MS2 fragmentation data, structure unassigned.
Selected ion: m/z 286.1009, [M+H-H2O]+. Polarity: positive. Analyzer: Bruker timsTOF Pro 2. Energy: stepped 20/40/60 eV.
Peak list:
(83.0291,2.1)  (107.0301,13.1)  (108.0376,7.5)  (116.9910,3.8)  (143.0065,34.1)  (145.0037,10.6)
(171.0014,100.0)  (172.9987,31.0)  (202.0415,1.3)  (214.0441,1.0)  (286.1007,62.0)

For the [M+H-H2O]+ case the neutral comes to 286.1009 + 17.0033 = 303.1042 Da.
formula_candidates=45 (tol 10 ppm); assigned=C14H19ClFNO3; error=+1.4 ppm; rdbe=5
Top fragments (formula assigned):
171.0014 C8H5ClFO+, loss of C6H13NO
143.0065 C7H5ClF+, loss of C7H13NO2
108.0376 C7H5F+, loss of C7H13ClNO2
107.0301 C7H4F+, loss of C7H14ClNO2
Explained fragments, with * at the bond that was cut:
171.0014 *C(=O)c1cc(C)c(F)cc1Cl
143.0065 *c1cc(C)c(F)cc1Cl
108.0376 *c1cc(C)c(F)cc1*
107.0301 *c1cc(C)c(F)cc1*
Assigned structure Cc1cc(C(=O)N(C)CC(C)(CO)CO)c(Cl)cc1F; molecular formula C14H19ClFNO3.
